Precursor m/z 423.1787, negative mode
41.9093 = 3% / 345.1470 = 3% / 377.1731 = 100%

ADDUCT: [M+HCOO]-
FORMULA: C20H22N6O2
FRAGMENTS: 377.1731 C20H21N6O2-
NEUTRAL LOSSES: CH2O2 (formic acid from the adduct) to 377.1731
SMILES: COC1CC(CNC(=O)c2cnc3cnccc3c2)N(c2cc(C)ncn2)C1
NAME: N-{[(2S,4S)-4-methoxy-1-(6-methylpyrimidin-4-yl)pyrrolidin-2-yl]methyl}-1,7-naphthyridine-3-carboxamide
INSTRUMENT: Orbitrap ID-X
COLLISION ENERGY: NCE 15
